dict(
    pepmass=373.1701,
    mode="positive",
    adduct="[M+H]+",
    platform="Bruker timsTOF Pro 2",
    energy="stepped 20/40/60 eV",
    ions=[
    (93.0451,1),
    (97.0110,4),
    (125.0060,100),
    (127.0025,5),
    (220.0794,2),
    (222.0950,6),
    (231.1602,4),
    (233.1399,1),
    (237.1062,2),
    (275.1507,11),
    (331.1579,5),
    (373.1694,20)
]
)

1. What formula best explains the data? C19H24N4O2S
2. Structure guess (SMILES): CC(=O)N(Cc1cncnc1)C1CCCN(C(=O)c2ccc(C)s2)CC1
